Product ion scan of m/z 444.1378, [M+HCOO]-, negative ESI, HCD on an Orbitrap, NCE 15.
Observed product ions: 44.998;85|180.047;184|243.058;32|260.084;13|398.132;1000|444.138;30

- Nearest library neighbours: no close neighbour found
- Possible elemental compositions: C21H19F2N3O3 (+0.4 ppm), C26H22ClNO (+1.5 ppm), C10H26N9O2PS2 (+1.9 ppm), C17H28Cl2FNO4 (+4.1 ppm); 67 CHNOPSFCl formulas within 5 ppm
- State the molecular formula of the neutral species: C21H19F2N3O3
- Major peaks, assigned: 398.132 C21H18F2N3O3-, 243.058 C13H8FN2O2-, 180.047 C9H7FNO2-
- Determine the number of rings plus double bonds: 13
- What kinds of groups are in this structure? alcohol, urea, benzene ring, pyridine, aryl fluoride
- Best-matching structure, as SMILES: O=C(NCc1ccc(Oc2cccnc2)c(F)c1)NCC(O)c1ccc(F)cc1
